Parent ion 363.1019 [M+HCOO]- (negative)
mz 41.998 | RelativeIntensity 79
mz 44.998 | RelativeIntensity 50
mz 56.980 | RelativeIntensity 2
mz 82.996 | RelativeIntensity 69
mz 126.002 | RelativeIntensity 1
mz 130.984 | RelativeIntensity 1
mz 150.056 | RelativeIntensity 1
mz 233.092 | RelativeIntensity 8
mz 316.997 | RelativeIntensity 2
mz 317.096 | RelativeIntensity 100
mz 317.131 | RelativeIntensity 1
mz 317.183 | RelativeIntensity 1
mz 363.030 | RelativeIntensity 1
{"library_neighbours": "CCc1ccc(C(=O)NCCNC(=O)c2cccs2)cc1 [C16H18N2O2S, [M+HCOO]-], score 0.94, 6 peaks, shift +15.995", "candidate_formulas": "C16H18N2O3S (-0.4 ppm), C11H19ClN6OS (+2.3 ppm), C9H12F6N6 (+2.9 ppm), C11H21F3N2OS2 (-3.3 ppm), C9H21ClFN4O3P (+4.1 ppm); 33 CHNOPSFCl formulas within 5 ppm", "formula": "C16H18N2O3S", "precursor_ion": "C17H19N2O5S-", "fragments": "317.096 C16H17N2O3S-, 82.996 C4H3S-, 41.998 CNO-", "smiles": "COc1c(C)cccc1C(=O)NCCNC(=O)c1cccs1", "name": "N-(2-{[(2-methoxy-3-methylphenyl)carbonyl]amino}ethyl)thiophene-2-carboxamide", "instrument": "Orbitrap ID-X, MSn scans merged into one pseudo-MS2", "collision_energy": "NCE 15/20/40/60 merged"}
